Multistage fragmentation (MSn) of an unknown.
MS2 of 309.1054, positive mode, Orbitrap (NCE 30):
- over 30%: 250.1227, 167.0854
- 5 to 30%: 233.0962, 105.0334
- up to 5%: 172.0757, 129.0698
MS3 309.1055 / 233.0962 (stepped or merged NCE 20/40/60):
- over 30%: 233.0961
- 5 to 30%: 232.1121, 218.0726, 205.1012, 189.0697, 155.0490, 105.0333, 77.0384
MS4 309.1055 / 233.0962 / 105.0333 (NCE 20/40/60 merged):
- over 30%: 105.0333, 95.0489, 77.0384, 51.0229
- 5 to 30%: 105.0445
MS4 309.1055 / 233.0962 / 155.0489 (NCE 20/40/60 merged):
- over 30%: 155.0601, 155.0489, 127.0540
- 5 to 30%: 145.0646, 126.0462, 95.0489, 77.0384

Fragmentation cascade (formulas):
C18H17N2OS+, minus CH4N2S gives C17H13O+, minus C10H8 gives C7H5O+
C18H17N2OS+, minus CH4N2S gives C17H13O+, minus C6H6 gives C11H7O+
Ionization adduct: [M+H]+. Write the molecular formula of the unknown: C18H16N2OS. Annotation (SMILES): CC1=C(C(=O)c2ccccc2)C(c2ccccc2)NC(=S)N1.
